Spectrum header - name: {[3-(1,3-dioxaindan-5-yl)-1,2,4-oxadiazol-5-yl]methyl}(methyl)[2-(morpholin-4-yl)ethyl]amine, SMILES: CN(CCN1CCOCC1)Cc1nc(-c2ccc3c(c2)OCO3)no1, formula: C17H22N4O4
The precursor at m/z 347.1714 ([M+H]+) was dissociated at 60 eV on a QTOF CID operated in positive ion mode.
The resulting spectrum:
dominant, > 30 % | 72.0808 [C4H10N+], 114.0917 [C6H12NO+]
intermediate, 5–30 % | 70.0652 [C4H8N+], 84.0807 [C5H10N+], 99.0682, 100.0757 [C5H10NO+], 112.0757 [C6H10NO+]
minor, ≤ 5 % | 82.0649 [C5H8N+], 84.0438 [C4H6NO+], 86.0966 [C5H12N+], 98.0601 [C5H8NO+], 148.0398, 161.0351 [C8H5N2O2+]
CCS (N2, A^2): 178.3
